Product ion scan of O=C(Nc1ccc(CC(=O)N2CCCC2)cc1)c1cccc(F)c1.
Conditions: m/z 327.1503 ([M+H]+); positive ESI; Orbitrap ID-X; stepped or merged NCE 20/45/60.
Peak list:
327.1503 999 C19H20FN2O2+
228.0819 138 C14H11FNO+
123.0237 749 C7H4FO+
113.0394 36
107.0487 101 C7H7O+
72.0804 777 C4H10N+
